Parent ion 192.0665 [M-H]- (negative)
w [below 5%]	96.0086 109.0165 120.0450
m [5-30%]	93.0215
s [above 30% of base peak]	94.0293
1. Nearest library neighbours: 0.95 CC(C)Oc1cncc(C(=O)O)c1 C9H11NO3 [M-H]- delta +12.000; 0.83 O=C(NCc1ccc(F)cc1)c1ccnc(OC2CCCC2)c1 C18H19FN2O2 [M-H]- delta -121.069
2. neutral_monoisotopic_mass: 193.0739
3. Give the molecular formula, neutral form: C10H11NO3
4. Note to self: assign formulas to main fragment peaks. 94.0293 C5H4NO-, 93.0215 C5H3NO-
5. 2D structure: C1CC(Oc2cc(C(=O)O)ccn2)C1
6. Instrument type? Orbitrap ID-X
7. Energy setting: NCE 30
